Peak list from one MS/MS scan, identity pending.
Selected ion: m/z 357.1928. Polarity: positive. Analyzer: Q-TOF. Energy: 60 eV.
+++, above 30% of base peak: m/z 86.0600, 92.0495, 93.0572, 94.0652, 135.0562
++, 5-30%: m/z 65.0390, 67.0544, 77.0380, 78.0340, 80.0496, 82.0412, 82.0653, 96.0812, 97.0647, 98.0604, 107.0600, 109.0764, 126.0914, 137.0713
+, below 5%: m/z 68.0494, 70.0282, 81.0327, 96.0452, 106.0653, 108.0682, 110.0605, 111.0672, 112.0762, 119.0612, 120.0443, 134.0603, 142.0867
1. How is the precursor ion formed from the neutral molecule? [M+H]+
2. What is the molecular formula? C19H24N4O3
3. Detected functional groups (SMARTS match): amide; methoxy; tertiary amine; pyridine; pyrrolidine
4. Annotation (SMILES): COC1CC(COc2cccnc2)N(CC(=O)NCc2cccnc2)C1
